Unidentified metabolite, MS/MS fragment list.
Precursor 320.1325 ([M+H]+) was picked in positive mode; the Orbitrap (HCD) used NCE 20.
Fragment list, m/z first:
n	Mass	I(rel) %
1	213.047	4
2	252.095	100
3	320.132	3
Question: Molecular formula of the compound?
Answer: C15H15F2N5O
Question: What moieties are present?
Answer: amide; benzene ring; imidazole; pyrazole
Question: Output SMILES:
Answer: CN(CCn1cccn1)C(=O)c1cccc2[nH]c(C(F)F)nc12
